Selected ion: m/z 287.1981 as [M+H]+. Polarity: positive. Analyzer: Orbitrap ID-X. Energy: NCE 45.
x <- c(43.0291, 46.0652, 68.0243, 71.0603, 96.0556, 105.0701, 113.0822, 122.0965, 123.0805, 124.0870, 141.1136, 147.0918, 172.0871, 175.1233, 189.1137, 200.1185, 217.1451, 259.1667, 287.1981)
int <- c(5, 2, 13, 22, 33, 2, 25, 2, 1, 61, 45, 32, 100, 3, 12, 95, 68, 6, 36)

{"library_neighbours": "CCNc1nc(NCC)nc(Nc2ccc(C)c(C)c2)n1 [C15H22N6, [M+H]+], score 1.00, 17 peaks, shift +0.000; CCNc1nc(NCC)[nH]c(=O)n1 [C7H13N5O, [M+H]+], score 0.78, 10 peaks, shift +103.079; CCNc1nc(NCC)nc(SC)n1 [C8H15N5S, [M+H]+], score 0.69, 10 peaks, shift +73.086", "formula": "C15H22N6", "precursor_ion": "C15H23N6+", "fragments": "259.1667 C13H19N6+", "neutral_losses": "C2H4 (ethylene) to 259.1667", "smiles": "CCNc1nc(NCC)nc(Nc2cc(C)cc(C)c2)n1"}
